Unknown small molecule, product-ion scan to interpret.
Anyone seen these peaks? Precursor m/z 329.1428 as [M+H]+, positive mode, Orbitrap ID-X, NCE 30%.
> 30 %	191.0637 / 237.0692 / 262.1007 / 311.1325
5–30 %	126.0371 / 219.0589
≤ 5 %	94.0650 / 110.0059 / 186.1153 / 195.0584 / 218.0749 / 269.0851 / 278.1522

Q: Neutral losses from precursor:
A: H2O (water) to 311.1325
Q: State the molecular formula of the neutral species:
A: C17H20N4OS
Q: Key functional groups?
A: amide; thiazole
Q: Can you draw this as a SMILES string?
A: CC(C)c1sc(-n2cccc2)nc1C(=O)NCCn1cccc1
